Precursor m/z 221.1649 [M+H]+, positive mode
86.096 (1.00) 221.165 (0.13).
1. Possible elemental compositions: C13H20N2O (+0.3 ppm), C10H21FN2O2 (-4.9 ppm)
2. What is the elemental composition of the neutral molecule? C13H20N2O
3. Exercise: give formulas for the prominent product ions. 86.096 C5H12N+
4. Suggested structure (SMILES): CCCNC(C)C(=O)Nc1ccccc1C
5. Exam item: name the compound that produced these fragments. prilocaine
6. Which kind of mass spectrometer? Orbitrap ID-X
7. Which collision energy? 15% (normalized)
